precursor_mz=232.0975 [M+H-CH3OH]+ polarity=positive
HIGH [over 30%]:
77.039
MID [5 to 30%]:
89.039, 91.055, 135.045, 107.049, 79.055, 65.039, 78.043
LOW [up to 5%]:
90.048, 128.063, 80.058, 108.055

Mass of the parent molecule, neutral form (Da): 263.1158
What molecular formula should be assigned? C14H17NO4
What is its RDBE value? 7
Propose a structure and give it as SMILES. c1cc(CNC(=O)C(OC)C2CC2)cc(C(=O)O)c1
Compound: 3-[(2-cyclopropyl-2-methoxyacetamido)methyl]benzoic acid
MS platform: Bruker timsTOF Pro 2
Energy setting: 60 eV
Collision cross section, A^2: 153.5
